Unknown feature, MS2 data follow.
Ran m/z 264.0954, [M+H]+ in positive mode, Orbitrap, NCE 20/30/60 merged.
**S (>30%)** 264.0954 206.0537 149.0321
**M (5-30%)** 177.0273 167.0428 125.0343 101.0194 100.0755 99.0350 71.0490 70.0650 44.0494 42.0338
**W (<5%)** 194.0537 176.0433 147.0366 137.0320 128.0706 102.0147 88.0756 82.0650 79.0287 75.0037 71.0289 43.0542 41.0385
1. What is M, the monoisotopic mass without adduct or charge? 263.0882
2. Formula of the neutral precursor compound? C10H12F3N3O2
3. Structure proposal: O=C(Cn1ccc(C(F)(F)F)n1)N1CC(CO)C1
